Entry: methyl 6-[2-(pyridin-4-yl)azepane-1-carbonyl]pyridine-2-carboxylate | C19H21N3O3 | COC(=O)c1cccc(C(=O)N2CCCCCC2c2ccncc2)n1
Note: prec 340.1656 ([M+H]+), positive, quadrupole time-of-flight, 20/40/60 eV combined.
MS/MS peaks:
strong (>30%): 340.166 176.131
medium (5-30%): 247.108 160.112 147.092 136.040 133.077 132.079 118.065 106.066
